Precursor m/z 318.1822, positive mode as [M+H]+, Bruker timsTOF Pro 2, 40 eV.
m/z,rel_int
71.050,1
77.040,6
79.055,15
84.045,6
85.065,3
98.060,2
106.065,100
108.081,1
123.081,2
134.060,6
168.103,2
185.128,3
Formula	C17H23N3O3
Smiles	O=C1CCC(NC(=O)c2[nH]ccc2C2CC2)C(C2CCCO2)N1
Name	3-cyclopropyl-N-[(2S,3S)-6-oxo-2-(oxolan-2-yl)piperidin-3-yl]-1H-pyrrole-2-carboxamide
